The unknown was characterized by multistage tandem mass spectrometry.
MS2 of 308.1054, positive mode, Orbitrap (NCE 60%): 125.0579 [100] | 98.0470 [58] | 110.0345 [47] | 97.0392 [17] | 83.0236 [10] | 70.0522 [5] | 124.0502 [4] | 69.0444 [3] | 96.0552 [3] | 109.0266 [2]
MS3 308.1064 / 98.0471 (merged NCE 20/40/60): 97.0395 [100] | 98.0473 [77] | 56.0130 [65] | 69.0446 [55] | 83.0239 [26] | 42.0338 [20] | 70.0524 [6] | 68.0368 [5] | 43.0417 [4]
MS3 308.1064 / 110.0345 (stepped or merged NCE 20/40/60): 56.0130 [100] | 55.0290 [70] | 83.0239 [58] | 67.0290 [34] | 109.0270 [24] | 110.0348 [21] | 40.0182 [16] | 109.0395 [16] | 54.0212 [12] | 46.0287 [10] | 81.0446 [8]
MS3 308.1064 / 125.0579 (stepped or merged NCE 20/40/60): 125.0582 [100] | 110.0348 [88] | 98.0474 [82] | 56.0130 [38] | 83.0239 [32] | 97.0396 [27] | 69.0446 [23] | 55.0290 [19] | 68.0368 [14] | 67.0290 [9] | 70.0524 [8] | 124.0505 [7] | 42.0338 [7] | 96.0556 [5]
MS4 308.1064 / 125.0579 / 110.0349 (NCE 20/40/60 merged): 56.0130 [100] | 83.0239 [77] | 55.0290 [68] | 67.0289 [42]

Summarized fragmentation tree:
C14H18N3O3S+, minus C10H14O2S gives C4H4N3O+
C14H18N3O3S+, minus C9H11O2S gives C5H7N3O+, minus CH3 gives C4H4N3O+
ADDUCT	[M+H]+
FORMULA	C14H17N3O3S
SMILES	COc1ncc(NS(=O)(=O)c2c(C)cc(C)cc2C)cn1
